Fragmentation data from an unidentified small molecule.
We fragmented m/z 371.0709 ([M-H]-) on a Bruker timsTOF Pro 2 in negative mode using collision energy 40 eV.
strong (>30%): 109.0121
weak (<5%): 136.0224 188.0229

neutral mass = 372.0780
fragments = 109.0121 C6H5S-
formula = C18H16N2O5S
smiles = c1(OC)ccc(-c2noc(CSc3ccccc3C(=O)O)n2)cc1OC
